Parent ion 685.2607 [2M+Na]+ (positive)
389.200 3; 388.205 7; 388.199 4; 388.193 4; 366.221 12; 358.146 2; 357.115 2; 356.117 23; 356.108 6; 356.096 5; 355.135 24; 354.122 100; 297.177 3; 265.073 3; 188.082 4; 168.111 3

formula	C17H21N3O2S
groups	amide; thioether; benzene ring; piperidine
smiles	c1cc(C)ccc1SCC(=O)N1CCCC(c2nc(C)no2)C1
instrument	Bruker timsTOF Pro 2
collision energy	60 eV
ccs	247.8
